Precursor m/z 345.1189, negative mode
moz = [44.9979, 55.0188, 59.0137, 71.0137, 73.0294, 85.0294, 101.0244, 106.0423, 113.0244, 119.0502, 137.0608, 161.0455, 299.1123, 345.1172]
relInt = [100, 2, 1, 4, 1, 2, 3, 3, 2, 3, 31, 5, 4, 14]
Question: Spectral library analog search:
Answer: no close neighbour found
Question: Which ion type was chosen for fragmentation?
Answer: [M+HCOO]-
Question: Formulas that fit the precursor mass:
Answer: C14H20O7 (-0.7 ppm), C9H17N8O2P (-1.7 ppm), C9H21ClN4O5 (+2.2 ppm), C11H21FO8 (-4.5 ppm), C13H23F3S2 (+4.6 ppm); 20 CHNOPSFCl formulas within 5 ppm
Question: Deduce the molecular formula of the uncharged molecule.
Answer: C14H20O7
Question: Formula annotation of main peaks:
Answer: 161.0455 C6H9O5-; 137.0608 C8H9O2-; 44.9979 CHO2-
Question: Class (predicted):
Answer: Organooxygen compounds / Carbohydrates and carbohydrate conjugates
Question: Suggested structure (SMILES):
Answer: c1(OC2OC(CO)C(O)C(O)C2O)ccc(CCO)cc1
Question: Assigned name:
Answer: Icariside D2
Question: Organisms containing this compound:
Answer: Rhodiola crenulata
Question: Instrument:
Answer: Orbitrap ID-X, MSn scans merged into one pseudo-MS2
Question: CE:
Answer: stepped or merged NCE 15/20/40/60
